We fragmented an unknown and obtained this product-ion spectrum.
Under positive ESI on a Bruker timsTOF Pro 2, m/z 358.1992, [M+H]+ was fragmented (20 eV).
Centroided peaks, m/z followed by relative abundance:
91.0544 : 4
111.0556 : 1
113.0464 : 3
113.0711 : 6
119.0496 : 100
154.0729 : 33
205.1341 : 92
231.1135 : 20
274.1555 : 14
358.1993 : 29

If [M+H]+ is correct, the neutral compound is 358.1992 - 1.0073 = 357.1919 Da.
Accurate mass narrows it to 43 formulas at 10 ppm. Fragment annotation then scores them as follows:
C12H26F3N7S -0.9 ppm, 99%
C14H24FN7O3 -1.5 ppm, 100%
C17H23N7O2 +1.7 ppm, 100%
C17H31N3OS2 +3.0 ppm, 99%
C14H27ClF3N5 +3.4 ppm, 98%
Coverage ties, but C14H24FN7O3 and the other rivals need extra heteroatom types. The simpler C17H23N7O2 is right (+1.7 ppm; RDBE 10).
Working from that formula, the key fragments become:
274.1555 C15H20N3O2+, loss of C2H4N4
231.1135 C13H15N2O2+, loss of C4H9N5
205.1341 C12H17N2O+, loss of C5H7N5O
154.0729 C5H8N5O+, loss of C12H16N2O
119.0496 C8H7O+, loss of C9H17N7O
113.0711 C5H9N2O+, loss of C12H15N5O
91.0544 C7H7+, loss of C10H17N7O2
Substructure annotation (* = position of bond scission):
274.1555 *C(C)NC(=O)N1CCN(C(=O)c2ccc(C)cc2)CC1
231.1135 *C(=O)N1CCN(C(=O)c2ccc(C)cc2)CC1
205.1341 *N1CCN(C(=O)c2ccc(C)cc2)CC1
154.0729 *C(=O)NC(C)c1nnnn1C
Which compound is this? N-[1-(1-methyl-1H-1,2,3,4-tetrazol-5-yl)ethyl]-4-(4-methylbenzoyl)piperazine-1-carboxamide, C17H23N7O2, SMILES Cc1ccc(C(=O)N2CCN(C(=O)NC(C)c3nnnn3C)CC2)cc1.
